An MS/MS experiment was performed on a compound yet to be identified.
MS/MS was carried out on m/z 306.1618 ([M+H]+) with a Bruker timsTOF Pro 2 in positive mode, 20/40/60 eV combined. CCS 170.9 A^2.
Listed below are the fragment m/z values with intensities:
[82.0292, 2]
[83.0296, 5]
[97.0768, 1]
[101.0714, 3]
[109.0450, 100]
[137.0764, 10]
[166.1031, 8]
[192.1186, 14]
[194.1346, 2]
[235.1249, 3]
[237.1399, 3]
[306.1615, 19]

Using [M+H]+, the arithmetic 306.1618 - 1.0073 gives 305.1545 Da for M.
Accurate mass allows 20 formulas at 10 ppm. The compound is C16H20FN3O2 (+1.9 ppm, 8 rings plus double bonds).
Explained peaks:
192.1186 C12H15FN+, loss of C4H6N2O2
166.1031 C10H13FN+, loss of C6H8N2O2
137.0764 C9H10F+, loss of C7H11N3O2
109.0450 C7H6F+, loss of C9H15N3O2; fluorobenzyl
101.0714 C4H9N2O+, loss of C12H12FNO
Structural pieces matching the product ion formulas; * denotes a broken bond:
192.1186 *C1CN(C(C)Cc2ccccc2F)C1
137.0764 *C(C)Cc1ccccc1F
109.0450 *Cc1ccccc1F
These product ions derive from C(OC1CN(C(C)Cc2ccccc2F)C1)c1nc(C)no1, molecular formula C16H20FN3O2.
